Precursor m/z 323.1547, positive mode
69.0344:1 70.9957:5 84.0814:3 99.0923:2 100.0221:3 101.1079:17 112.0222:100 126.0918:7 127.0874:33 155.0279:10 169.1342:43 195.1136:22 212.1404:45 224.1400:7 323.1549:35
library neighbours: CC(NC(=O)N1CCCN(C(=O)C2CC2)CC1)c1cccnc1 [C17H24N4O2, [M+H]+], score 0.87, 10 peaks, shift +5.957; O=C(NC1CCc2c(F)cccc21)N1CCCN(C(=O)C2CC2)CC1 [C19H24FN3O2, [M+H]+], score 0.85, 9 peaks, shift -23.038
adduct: [M+H]+
formula: C15H22N4O2S
precursor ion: C15H23N4O2S+
fragments: 212.1404 C10H18N3O2+, 195.1136 C10H15N2O2+, 169.1342 C9H17N2O+, 127.0874 C6H11N2O+, 112.0222 C5H6NS+
smiles: Cc1ncc(CNC(=O)N2CCCN(C(=O)C3CC3)CC2)s1
instrument: Bruker timsTOF Pro 2
collision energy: stepped 20/40/60 eV
ccs: 167.5
